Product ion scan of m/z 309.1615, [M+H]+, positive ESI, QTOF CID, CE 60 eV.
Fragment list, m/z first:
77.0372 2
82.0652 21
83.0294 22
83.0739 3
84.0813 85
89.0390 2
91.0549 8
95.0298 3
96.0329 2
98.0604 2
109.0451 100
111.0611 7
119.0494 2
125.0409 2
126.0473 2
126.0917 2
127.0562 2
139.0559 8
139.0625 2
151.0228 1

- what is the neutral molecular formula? C16H21FN2O3
- Best-matching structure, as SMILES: CC(=O)N1CCC(NC(=O)COc2ccc(C)c(F)c2)CC1
- Compound: N-(1-acetylpiperidin-4-yl)-2-(3-fluoro-4-methylphenoxy)acetamide
